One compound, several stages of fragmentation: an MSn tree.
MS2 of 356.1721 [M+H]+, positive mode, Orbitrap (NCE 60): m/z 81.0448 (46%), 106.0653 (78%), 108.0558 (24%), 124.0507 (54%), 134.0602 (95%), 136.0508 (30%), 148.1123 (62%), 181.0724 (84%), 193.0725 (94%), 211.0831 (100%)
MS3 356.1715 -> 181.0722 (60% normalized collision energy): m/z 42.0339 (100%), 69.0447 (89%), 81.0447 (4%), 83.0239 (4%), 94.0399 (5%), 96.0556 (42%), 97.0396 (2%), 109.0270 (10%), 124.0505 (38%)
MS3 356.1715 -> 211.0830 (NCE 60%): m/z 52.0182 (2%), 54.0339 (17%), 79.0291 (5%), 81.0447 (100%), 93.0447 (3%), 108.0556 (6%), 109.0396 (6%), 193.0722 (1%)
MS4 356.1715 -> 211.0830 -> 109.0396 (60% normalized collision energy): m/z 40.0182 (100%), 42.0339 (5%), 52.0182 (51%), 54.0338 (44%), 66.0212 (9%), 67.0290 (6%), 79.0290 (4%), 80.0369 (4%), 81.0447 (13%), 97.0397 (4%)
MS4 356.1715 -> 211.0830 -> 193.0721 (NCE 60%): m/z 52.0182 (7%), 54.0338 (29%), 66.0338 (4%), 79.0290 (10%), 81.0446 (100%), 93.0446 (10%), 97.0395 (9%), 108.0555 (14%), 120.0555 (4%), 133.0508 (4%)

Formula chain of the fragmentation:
C18H22N5O3+ -(C11H13NO)-> C7H9N4O2+
What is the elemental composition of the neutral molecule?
C18H21N5O3
Inferred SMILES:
CC(C)c1ccc(NC(=O)Cn2cnc3c2c(=O)n(C)c(=O)n3C)cc1
